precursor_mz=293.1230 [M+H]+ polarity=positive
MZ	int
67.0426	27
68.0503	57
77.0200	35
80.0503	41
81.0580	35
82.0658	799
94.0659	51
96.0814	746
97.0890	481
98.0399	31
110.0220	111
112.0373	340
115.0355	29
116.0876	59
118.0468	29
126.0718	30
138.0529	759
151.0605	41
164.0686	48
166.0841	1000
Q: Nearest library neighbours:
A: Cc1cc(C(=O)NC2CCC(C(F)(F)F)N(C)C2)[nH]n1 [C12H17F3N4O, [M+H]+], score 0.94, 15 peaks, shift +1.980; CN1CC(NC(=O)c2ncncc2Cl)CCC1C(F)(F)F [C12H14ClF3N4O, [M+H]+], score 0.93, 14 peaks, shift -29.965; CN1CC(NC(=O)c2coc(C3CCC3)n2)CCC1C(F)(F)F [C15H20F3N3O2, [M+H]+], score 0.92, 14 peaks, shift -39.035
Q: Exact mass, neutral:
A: 292.1147
Q: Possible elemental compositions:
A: C11H15F3N4O2 (+3.5 ppm), C9H12N10O2 (+4.3 ppm), C10H17FN4O5 (-8.8 ppm); 26 CHNOPSFCl formulas within 10 ppm
Q: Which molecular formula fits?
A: C11H15F3N4O2
Q: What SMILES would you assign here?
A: O=C(NC1CCC(C(F)(F)F)N(C)C1)c1noc(C)n1
Q: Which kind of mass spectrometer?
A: Bruker timsTOF Pro 2
Q: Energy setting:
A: 60 eV
